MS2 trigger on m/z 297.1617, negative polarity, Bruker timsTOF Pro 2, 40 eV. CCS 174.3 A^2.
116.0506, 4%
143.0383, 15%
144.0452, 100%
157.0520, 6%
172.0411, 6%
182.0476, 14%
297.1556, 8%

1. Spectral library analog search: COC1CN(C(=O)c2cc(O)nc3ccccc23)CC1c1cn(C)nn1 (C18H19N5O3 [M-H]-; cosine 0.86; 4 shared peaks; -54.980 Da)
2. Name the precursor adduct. [M-H]-
3. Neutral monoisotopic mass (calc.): 298.1681
4. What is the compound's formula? C18H22N2O2
5. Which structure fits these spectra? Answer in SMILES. C1CCCC(N(C)C(=O)c2cc3ccccc3[nH]c2=O)CC1
6. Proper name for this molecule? N-cycloheptyl-N-methyl-2-oxo-1,2-dihydroquinoline-3-carboxamide
